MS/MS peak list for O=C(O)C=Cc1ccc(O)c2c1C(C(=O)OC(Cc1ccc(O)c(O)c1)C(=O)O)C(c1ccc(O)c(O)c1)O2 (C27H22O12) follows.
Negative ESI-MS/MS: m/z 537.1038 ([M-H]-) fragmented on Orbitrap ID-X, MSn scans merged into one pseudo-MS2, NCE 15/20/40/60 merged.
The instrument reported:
productMz = [72.993,108.022,109.029,135.045,147.045,158.037,159.045,185.024,186.032,295.060,313.070,493.112]
height = [0.08,0.17,1.00,0.13,0.07,0.06,0.14,0.25,0.11,0.80,0.07,0.08]
